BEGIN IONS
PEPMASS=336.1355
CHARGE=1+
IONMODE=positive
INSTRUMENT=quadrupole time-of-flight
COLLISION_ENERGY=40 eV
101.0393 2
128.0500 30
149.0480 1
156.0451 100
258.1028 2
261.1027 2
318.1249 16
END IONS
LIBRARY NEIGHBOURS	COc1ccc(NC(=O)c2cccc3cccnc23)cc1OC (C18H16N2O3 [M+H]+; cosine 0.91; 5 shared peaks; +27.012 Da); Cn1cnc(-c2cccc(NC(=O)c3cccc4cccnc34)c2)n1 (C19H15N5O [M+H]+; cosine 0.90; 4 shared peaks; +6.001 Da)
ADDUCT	[M+H]+
FORMULA	C19H17N3O3
FRAGMENTS	318.1249 C19H16N3O2+; 156.0451 C10H6NO+; 128.0500 C9H6N+
NEUTRAL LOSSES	H2O (water) to 318.1249
SMILES	COC(=O)N(C)c1ccc(NC(=O)c2cccc3cccnc23)cc1
